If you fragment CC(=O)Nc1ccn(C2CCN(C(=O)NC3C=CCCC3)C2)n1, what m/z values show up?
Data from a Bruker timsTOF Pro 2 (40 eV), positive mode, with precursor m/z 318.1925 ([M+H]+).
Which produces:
70.065,"247"
79.054,"82"
81.070,"259"
84.055,"92"
96.044,"223"
108.055,"463"
126.066,"472"
136.087,"510"
151.062,"129"
160.087,"81"
178.098,"260"
179.093,"1000"
193.073,"131"
195.124,"102"
203.093,"113"
221.104,"684"
CCS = 172.3
